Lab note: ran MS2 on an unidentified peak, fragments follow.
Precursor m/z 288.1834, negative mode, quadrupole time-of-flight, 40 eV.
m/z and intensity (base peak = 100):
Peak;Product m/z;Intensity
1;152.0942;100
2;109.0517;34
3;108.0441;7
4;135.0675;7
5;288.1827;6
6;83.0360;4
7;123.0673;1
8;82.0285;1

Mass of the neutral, [M-H]- basis: 288.1834 + 1.0073 = 289.1907 Da
How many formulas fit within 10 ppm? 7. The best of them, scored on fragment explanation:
C15H23N5O +1.4 ppm, 100%
C12H24FN5O2 -2.5 ppm, 96%
C13H28N3O2P -4.3 ppm, 100%
C14H28ClN3O -4.9 ppm, 95%
C14H27NO5 +6.1 ppm, 95%
Candidate C15H23N5O preferred (+1.4 ppm, RDBE 7); candidates such as C13H28N3O2P achieve the same coverage only with more heteroatom kinds.
Interpretation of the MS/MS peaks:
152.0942 C6H10N5-, loss of C9H12O
135.0675 C6H7N4-, loss of C9H15NO
109.0517 C4H5N4-, loss of C11H17NO
108.0441 C6H6NO-, loss of C9H16N4
83.0360 C2H3N4-, loss of C13H19NO
Annotated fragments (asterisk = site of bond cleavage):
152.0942 *N1CCN(c2nc[nH]n2)CC1
135.0675 *CCN(CC*)c1nc[nH]n1
83.0360 *N(*)c1nc[nH]n1
With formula C15H23N5O, the structure that explains the spectrum is O=C(CC1CC2CCC1C2)N1CCN(c2nc[nH]n2)CC1.
